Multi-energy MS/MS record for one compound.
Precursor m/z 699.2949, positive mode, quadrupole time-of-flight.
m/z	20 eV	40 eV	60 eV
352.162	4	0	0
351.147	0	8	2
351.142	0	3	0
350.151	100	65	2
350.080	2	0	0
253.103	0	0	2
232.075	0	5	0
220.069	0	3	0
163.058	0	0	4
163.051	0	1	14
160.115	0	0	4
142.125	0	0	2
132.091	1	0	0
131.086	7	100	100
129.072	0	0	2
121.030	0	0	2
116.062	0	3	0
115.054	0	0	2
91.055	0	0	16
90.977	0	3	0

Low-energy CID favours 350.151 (C20H20N3O3+), whereas high-energy CID favours 131.086 (C10H11+).
1. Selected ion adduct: [2M+H]+
2. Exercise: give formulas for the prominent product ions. 350.151 C20H20N3O3+; 163.051 C8H7N2O2+; 131.086 C10H11+; 91.055 C7H7+
3. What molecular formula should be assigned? C20H19N3O3
4. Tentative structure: O=C(COc1ccc(-c2nnco2)cc1)NC(c1ccccc1)C1CC1
5. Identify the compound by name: N-[cyclopropyl(phenyl)methyl]-2-[4-(1,3,4-oxadiazol-2-yl)phenoxy]acetamide
